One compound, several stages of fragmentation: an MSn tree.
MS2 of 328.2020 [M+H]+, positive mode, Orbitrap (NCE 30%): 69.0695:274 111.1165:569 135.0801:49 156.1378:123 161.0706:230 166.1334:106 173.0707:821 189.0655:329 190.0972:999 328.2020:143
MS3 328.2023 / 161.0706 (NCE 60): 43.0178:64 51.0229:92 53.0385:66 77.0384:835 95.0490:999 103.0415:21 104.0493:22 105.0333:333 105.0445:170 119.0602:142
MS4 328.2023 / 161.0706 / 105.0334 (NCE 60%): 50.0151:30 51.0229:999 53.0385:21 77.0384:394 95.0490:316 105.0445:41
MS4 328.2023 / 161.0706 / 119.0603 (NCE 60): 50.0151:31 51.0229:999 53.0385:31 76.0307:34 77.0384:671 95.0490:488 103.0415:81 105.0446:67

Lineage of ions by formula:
C19H26N3O2+, minus C10H17NO gives C9H9N2O+, minus C2H4N2 gives C7H5O+
C19H26N3O2+, minus C10H17NO gives C9H9N2O+, minus C2H2O gives C7H7N2+
Q: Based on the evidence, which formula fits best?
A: C19H25N3O2
Q: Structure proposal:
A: CC1(C)CCC(C(=O)NCCc2nnc(-c3ccccc3)o2)CC1
